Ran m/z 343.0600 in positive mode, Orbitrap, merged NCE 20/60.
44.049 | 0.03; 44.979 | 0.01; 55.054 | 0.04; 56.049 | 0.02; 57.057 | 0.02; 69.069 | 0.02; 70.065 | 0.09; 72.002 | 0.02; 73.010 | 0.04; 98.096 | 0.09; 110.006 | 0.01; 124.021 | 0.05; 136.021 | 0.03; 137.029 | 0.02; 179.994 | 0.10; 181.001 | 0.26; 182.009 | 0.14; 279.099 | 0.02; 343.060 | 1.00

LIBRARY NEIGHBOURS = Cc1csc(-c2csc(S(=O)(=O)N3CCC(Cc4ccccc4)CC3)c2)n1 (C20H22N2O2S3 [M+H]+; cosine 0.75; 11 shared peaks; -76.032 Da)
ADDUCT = [M+H]+
FORMULA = C14H18N2O2S3
FRAGMENTS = 182.009 C8H8NS2+, 181.001 C8H7NS2+, 179.994 C8H6NS2+, 98.096 C6H12N+, 70.065 C4H8N+
RDBE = 7
SMILES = Cc1csc(-c2csc(S(=O)(=O)N3CCCCCC3)c2)n1
NAME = 1-{[4-(4-METHYL-1,3-THIAZOL-2-YL)THIOPHEN-2-YL]SULFONYL}AZEPANE
